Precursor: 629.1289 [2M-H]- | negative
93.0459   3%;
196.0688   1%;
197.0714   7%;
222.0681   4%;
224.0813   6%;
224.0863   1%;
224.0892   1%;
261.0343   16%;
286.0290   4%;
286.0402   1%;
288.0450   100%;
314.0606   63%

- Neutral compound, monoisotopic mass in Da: 315.0678
- Formula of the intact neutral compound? C15H13N3O3S
- Propose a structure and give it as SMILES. N(CC#C)S(=O)(=O)c1cccc(C(=O)Nc2ccncc2)c1
- Instrument: Bruker timsTOF Pro 2
- Energy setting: 40 eV
- CCS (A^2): 236.1
